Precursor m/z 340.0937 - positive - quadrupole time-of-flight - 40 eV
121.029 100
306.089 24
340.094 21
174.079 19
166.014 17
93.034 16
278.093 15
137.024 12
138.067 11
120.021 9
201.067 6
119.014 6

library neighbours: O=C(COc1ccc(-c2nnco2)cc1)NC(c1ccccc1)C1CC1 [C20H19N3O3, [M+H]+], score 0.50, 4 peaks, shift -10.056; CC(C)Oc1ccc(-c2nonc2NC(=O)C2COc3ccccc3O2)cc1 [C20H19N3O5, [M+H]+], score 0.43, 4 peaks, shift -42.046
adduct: [M+H]+
formula: C17H13N3O5
smiles: Cc1cnc(-c2cccc(NC(=O)c3ccc([N+](=O)[O-])c(O)c3)c2)o1
